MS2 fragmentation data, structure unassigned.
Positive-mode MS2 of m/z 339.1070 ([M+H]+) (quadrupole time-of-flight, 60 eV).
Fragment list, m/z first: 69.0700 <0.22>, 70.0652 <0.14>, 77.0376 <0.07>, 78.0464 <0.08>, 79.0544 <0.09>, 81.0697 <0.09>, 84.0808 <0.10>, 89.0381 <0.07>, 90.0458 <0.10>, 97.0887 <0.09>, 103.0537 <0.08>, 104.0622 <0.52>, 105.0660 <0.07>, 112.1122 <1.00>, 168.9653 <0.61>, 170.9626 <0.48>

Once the [M+H]+ adduct is accounted for, M = 339.1070 - 1.0073 = 338.0997 Da.
The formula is C16H23BrN2O (+1.0 ppm, RDBE 6).
Main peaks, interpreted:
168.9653 C7H6Br+, loss of C9H18N2O
112.1122 C7H14N+, loss of C9H10BrNO
104.0622 C8H8+, loss of C8H16BrN2O
90.0458 C7H6+, loss of C9H18BrN2O
84.0808 C5H10N+, loss of C11H14BrNO; tetrahydropyridinium (piperidine type)
70.0652 C4H8N+, loss of C12H16BrNO
69.0700 C5H9+, loss of C11H15BrN2O
Pieces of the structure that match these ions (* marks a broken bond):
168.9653 *Cc1ccc(Br)cc1
112.1122 *C1CCN(C)C(C)C1
104.0622 *CCc1ccc(*)cc1
90.0458 *Cc1ccc(*)cc1
With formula C16H23BrN2O, the structure that explains the spectrum is CC1CC(NC(=O)CCc2ccc(Br)cc2)CCN1C.
